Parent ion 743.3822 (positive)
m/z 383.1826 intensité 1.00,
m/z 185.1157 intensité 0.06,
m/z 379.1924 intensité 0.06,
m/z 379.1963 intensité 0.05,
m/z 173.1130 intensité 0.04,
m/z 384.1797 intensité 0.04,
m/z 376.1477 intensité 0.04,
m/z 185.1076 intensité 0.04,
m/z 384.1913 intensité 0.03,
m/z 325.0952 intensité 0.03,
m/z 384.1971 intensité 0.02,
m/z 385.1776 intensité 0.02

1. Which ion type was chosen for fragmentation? [2M+Na]+
2. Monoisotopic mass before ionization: 360.1950
3. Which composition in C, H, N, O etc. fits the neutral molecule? C22H24N4O
4. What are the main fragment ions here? 383.1826 C22H24N4NaO+, 185.1076 C12H13N2+
5. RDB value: 13
6. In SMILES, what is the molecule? Cc1cccc(-n2cc(CNc3ccc4c(c3)CCCC(=O)N4)c(C)n2)c1
7. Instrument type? Bruker timsTOF Pro 2
8. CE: stepped 20/40/60 eV
